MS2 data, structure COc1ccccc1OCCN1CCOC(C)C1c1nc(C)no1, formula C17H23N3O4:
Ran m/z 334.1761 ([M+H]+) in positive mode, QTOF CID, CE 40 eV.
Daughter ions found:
dominant, > 30 %: 99.069 [C5H9NO+], 126.092 [C7H12NO+], 250.145 [C14H20NO3+]. intermediate, 5–30 %: 84.082 [C5H10N+], 95.050 [C6H7O+], 98.061 [C5H8NO+], 112.076 [C6H10NO+], 121.066 [C8H9O+], 123.045 [C7H7O2+], 151.076 [C9H11O2+]. minor, ≤ 5 %: 84.045 [C4H6NO+], 98.097 [C6H12N+].
